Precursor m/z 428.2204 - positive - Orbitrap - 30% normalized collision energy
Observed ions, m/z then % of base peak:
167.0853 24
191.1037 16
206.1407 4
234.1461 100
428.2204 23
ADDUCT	[M+H]+
NEUTRAL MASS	427.2121
FORMULA	C24H25N7O
GROUPS	amide, aniline nitrogen, benzene ring, piperazine, pyrimidine
SMILES	CCn1nnc2c(N3CCN(C(=O)Cc4ccc(-c5ccccc5)cc4)CC3)ncnc21
